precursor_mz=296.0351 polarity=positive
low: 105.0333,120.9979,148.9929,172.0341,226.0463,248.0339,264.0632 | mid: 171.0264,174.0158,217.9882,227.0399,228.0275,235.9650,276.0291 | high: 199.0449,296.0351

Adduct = [M+H-H2O]+
Formula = C14H10F3NO2S
Fragments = 276.0291 C14H8F2NOS+, 248.0339 C13H8F2NS+, 228.0275 C13H7FNS+, 227.0399 C13H9NOS+, 199.0449 C12H9NS+
Diagnostic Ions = 105.0333 = benzoyl
Smiles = Nc1cc(C(F)(F)F)ccc1Sc1ccccc1C(=O)O
Instrument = Orbitrap ID-X, MSn scans merged into one pseudo-MS2
Collision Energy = stepped or merged NCE 20/40/60
